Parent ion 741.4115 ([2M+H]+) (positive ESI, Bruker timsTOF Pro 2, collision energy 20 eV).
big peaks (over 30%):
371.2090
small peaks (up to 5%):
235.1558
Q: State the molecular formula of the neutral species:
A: C20H26N4O3
Q: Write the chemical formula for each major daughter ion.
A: 371.2090 C20H27N4O3+
Q: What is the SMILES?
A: COc1ccc2c(c1)OCCN(C(=O)c1nnn(CC3CCCC3)c1C)C2
